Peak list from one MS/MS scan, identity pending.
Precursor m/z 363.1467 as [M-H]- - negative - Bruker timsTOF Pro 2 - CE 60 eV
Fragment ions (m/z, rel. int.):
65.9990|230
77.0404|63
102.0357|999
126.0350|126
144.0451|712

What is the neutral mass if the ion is [M-H]-? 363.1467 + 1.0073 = 364.1540 Da.
At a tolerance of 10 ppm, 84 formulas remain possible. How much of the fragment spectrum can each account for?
C13H20N10OS -0.7 ppm, 100%
C20H20N4O3 +1.2 ppm, 100%
C17H21FN4O4 -1.9 ppm, 100%
C18H25N2O4P -3.3 ppm, 100%
C15H21ClN8O +3.5 ppm, 100%
Parsimony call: C20H20N4O3 (+1.2 ppm, RDBE 13) beats C13H20N10OS, which covers the fragments equally but needs more heteroatom kinds.
Fragment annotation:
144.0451 C9H6NO-, loss of C11H13N3O2
126.0350 C9H4N-, loss of C11H15N3O3
102.0357 C7H4N-, loss of C13H15N3O3
77.0404 C6H5-, loss of C14H14N4O3
65.9990 C3NO-, loss of C17H19N3O2
Possible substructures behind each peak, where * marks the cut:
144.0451 *c1cc(-c2ccccc2)on1
77.0404 *c1ccccc1
65.9990 *c1cc(*)on1
Verdict: O=C(NCc1cc(-c2ccccc2)on1)c1ccc(N2CCOCC2)nc1 (formula C20H20N4O3).
